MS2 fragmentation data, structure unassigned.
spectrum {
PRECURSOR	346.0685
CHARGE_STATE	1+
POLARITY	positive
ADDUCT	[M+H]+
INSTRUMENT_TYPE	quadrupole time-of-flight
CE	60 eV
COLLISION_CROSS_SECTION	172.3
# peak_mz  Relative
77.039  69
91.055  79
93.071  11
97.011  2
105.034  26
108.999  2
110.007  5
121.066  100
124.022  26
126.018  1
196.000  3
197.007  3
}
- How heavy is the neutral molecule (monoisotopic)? 345.0606
- Give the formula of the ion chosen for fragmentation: C16H16N3O2S2+
- Dominant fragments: 196.000 C7H6N3S2+; 121.066 C8H9O+; 105.034 C7H5O+; 93.071 C7H9+; 91.055 C7H7+; 77.039 C6H5+
- Suggest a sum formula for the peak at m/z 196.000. C7H6N3S2+
- Neutral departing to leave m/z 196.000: C9H10O2
- Diagnostic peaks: 91.055 = benzyl/tropylium; 77.039 = phenyl
- Neutral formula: C16H15N3O2S2
- From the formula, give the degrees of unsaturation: 11
- Annotated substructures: ester, methoxy, thioether, benzene ring, thiophene
- Any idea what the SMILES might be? COC(=O)C(Sc1nnc(-c2cccs2)n1C)c1ccccc1
